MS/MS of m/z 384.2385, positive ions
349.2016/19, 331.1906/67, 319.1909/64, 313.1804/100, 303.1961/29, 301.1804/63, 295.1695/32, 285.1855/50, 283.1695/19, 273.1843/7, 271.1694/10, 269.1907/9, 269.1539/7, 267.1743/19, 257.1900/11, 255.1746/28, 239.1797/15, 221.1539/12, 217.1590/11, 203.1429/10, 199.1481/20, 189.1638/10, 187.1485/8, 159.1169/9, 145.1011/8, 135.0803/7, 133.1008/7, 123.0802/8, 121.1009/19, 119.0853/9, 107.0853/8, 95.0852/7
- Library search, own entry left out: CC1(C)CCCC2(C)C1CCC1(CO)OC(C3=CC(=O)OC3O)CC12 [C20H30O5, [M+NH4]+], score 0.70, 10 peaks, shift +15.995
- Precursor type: [M+NH4]+
- What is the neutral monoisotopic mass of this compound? 366.2042
- Deduce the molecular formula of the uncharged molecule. C20H30O6
- Fragment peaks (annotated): 331.1906 C20H27O4+, 319.1909 C19H27O4+, 313.1804 C20H25O3+
- From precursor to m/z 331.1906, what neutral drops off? H7NO2
- Which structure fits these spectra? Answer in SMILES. CC1CCC2(C)C(CC(O)C(O)C23CO3)C1(C)CCC1=CC(O)OC1=O
- Give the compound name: challenge-230
- Instrument: Orbitrap ID-X
- Collision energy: 20% (normalized)
